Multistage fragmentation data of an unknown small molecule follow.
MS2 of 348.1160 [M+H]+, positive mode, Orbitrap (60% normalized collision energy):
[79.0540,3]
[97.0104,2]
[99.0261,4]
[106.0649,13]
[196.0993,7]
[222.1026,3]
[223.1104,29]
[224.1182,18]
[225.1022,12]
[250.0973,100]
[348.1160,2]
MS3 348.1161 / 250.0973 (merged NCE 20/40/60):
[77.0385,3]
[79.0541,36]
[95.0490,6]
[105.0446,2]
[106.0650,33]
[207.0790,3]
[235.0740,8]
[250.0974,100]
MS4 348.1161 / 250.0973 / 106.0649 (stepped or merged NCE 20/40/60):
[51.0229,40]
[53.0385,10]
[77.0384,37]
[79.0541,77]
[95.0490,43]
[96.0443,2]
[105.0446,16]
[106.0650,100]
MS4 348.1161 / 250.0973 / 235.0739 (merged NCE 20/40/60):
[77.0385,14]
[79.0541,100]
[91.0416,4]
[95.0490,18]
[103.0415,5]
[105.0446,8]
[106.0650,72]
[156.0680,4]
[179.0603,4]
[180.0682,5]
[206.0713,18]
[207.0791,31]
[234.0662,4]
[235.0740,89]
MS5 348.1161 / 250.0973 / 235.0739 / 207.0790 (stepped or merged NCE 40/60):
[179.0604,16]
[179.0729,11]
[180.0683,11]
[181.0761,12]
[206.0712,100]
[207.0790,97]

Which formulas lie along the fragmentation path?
C20H18N3OS+, minus C5H6S gives C15H12N3O+, minus C8H4N2O gives C7H8N+
C20H18N3OS+, minus C5H6S gives C15H12N3O+, minus CH3 gives C14H9N3O+, minus CO gives C13H9N3+
FORMULA	C20H17N3OS
SMILES	Cc1ccc2nc(-c3ccc(NC(=O)Cc4cccs4)cc3)[nH]c2c1
